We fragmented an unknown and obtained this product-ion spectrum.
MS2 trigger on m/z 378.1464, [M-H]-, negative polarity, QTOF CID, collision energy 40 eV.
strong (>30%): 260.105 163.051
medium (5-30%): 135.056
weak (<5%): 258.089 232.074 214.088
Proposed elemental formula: C21H21N3O4. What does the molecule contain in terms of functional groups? amide; benzene ring; pyrrolidine. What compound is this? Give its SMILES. Cn1c(=O)oc2ccc(NC(=O)C3CCCN3C(=O)Cc3ccccc3)cc21. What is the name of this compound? N-(3-methyl-2-oxo-2,3-dihydro-1,3-benzoxazol-5-yl)-1-(2-phenylacetyl)pyrrolidine-2-carboxamide.
